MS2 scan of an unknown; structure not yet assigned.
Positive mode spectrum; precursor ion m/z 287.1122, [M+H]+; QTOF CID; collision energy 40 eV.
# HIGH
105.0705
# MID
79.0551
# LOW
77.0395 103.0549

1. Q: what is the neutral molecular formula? C12H13F3N4O
2. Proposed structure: Cc1ccc(Cc2nnn(CC(O)C(F)(F)F)n2)cc1
